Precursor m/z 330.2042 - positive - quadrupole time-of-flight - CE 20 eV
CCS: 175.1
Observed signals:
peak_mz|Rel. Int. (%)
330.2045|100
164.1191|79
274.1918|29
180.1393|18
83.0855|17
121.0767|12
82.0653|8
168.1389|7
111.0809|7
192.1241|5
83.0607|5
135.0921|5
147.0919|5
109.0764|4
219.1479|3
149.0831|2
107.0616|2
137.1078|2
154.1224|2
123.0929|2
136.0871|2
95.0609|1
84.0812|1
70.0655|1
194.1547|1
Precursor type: [M+H]+
Formula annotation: C16H23N7O
Q: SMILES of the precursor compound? O=C(CC1CCCC1)N1CCCN(c2ccc3nnnn3n2)CC1
